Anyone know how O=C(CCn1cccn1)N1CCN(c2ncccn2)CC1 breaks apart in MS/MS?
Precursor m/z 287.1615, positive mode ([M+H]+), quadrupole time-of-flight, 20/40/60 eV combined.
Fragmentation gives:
MZ        RA
69.045    94
79.030    51
80.050    34
95.061    38
96.056    34
98.060    56
122.072   506
123.056   999
133.063   25
148.087   167
149.085   63
163.098   49
165.114   307
176.082   35
177.114   27
219.124   841
287.162   137
